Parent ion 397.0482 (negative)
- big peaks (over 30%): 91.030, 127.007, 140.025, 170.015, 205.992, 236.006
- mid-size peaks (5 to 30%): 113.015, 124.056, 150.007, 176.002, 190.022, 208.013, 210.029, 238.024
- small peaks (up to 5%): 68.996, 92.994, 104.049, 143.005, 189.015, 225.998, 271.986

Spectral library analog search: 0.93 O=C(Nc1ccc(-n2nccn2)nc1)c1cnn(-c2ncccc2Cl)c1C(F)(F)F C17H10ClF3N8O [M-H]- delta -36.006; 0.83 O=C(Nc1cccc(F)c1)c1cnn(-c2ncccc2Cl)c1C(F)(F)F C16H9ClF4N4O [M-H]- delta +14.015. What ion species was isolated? [M-H]-. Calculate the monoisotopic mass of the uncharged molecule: 398.0558. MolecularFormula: C17H11ClF4N4O. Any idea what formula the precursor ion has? C17H10ClF4N4O-. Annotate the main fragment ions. 236.006 C10HF3N3O-, 208.013 C9HF3N3-, 205.992 C9H2ClFN3-, 190.022 C9H2F2N3-, 176.002 C8H3ClN3-, 140.025 C8H2N3-, 124.056 C7H7FN-, 68.996 CF3-. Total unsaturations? 12. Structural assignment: FC(F)(F)c1c(C(=O)Nc2cc(C)cc(F)c2)cnn1-c1ncccc1Cl. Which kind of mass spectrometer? Bruker timsTOF Pro 2. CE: 60 eV. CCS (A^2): 188.5.
